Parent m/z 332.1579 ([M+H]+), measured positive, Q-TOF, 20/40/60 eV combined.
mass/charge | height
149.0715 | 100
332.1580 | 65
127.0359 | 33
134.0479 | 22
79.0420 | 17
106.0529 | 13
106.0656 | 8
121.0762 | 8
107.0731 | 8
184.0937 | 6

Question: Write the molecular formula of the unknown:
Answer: C18H19F2N3O
Question: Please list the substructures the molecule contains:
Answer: urea, benzene ring, pyridine, aryl fluoride
Question: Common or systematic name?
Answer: 3-cyclopropyl-3-[(2,4-difluorophenyl)methyl]-1-[1-(pyridin-4-yl)ethyl]urea
Question: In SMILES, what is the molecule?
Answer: CC(NC(=O)N(Cc1ccc(F)cc1F)C1CC1)c1ccncc1
